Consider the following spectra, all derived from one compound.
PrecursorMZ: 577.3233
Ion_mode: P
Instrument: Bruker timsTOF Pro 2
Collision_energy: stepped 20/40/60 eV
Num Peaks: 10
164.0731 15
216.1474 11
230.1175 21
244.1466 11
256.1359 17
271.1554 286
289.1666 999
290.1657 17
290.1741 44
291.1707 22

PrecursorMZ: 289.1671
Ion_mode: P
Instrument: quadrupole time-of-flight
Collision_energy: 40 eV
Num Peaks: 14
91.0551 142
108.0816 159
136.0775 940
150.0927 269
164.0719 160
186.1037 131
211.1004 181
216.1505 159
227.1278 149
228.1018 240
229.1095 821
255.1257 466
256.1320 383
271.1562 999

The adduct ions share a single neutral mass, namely 288.1580 from 577.3233 as [2M+H]+, 288.1598 from 289.1671 as [M+H]+.
1. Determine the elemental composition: C15H20N4O2
2. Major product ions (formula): from the [M+H]+ precursor, 271.1562 C15H19N4O+, 256.1320 C14H16N4O+, 255.1257 C14H15N4O+, 229.1095 C12H13N4O+, 136.0775 C8H10NO+
3. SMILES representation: CCc1n[nH]c(NC(=O)c2cc(O)nc(C(C)C)c2)c1C
